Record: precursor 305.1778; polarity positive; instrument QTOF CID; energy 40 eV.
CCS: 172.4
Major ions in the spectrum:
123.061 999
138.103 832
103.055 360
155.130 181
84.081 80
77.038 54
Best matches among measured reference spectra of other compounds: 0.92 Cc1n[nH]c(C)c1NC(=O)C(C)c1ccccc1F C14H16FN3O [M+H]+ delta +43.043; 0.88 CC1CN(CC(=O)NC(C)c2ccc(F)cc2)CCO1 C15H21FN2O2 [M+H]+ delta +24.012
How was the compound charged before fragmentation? [M+H]+
What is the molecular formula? C16H21FN4O
Please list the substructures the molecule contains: amide, benzene ring, aryl fluoride
Annotated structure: CC(C(=O)NCc1n[nH]c(C(C)(C)C)n1)c1ccccc1F
